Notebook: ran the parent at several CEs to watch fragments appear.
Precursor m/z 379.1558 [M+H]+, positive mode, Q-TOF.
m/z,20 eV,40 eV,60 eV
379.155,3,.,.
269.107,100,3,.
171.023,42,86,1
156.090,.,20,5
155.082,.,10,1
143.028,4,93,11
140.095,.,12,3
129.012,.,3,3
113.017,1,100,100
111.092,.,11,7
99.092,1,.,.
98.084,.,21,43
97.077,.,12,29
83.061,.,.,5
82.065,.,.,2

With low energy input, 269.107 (C11H17N4O2S+) is the prominent product ion; with high energy input, 113.017 (C4H5N2S+) is.
- Fragment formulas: 269.107 C11H17N4O2S+; 171.023 C6H7N2O2S+; 155.082 C7H11N2O2+; 143.028 C5H7N2OS+; 113.017 C4H5N2S+; 111.092 C6H11N2+; 98.084 C5H10N2+; 97.077 C5H9N2+
- Which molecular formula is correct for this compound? C16H22N6O3S
- Connectivity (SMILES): Cc1nnc(COCC(=O)N2CCN(C)C(c3nc(C4CC4)no3)C2)s1
